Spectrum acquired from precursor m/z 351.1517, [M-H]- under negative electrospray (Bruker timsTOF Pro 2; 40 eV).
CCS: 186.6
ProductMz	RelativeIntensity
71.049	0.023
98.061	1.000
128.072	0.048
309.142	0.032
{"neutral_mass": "352.1587", "formula": "C21H21FN2O2", "precursor_ion": "C21H20FN2O2-", "smiles": "O=C(CCc1c(-c2ccccc2)[nH]c2ccc(F)cc12)N1CC(CO)C1"}
